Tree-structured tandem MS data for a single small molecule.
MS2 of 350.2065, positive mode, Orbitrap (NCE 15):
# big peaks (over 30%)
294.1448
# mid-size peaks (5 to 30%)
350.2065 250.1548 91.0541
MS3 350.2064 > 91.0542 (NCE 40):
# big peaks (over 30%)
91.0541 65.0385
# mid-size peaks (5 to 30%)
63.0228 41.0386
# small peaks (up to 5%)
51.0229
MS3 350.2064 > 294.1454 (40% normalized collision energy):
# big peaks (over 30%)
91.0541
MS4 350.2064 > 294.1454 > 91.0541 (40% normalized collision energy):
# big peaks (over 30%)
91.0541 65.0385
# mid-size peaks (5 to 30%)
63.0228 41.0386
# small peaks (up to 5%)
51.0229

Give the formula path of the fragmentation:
C18H28N3O4+ -(C11H21N3O4)-> C7H7+
C18H28N3O4+ -(C4H8)-> C14H20N3O4+ -(C7H13N3O4)-> C7H7+
Question: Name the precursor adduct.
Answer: [M+H]+
Question: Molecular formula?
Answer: C18H27N3O4
Question: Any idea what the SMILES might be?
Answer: CC(C)(C)OC(=O)N1CCC(NC(=O)OCc2ccccc2)C(N)C1
